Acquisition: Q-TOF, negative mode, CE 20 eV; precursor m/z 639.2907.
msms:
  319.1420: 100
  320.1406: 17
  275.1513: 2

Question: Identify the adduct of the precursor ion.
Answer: [2M-H]-
Question: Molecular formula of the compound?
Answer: C15H20N4O4
Question: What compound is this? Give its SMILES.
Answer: Cc1noc(C)c1C(C)C(=O)Nc1cnn(C(C)(C)C(=O)O)c1
